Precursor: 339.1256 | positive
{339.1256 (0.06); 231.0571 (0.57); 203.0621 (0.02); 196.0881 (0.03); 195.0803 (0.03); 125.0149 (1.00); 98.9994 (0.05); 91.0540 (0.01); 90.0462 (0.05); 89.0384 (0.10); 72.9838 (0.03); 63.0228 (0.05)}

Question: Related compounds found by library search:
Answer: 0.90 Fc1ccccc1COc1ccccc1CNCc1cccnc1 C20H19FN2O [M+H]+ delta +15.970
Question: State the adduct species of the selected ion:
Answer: [M+H]+
Question: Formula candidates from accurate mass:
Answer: C12H20ClF5N2O (-0.3 ppm), C20H19ClN2O (-0.8 ppm), C18H15FN4O2 (+1.2 ppm), C11H23N4O4PS (+1.7 ppm); 36 CHNOPSFCl formulas within 5 ppm
Question: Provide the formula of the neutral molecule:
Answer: C20H19ClN2O
Question: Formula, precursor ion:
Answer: C20H20ClN2O+
Question: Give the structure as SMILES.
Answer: Clc1ccccc1COc1ccccc1CNCc1ccncc1
Question: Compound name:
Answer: 1-{2-[(2-chlorobenzyl)oxy]phenyl}-N-(pyridin-4-ylmethyl)methanamine
Question: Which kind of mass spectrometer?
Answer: Orbitrap ID-X, MSn scans merged into one pseudo-MS2
Question: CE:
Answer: stepped or merged NCE 20/30/40/60
